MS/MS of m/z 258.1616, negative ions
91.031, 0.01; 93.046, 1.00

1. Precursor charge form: [M-H]-
2. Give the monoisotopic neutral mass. 259.1685
3. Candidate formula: C15H21N3O
4. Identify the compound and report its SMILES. O=C(Nc1cccnc1)NC1CCCC(C2CC2)C1
5. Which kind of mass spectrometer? Bruker timsTOF Pro 2
6. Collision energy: 40 eV
7. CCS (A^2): 172.0
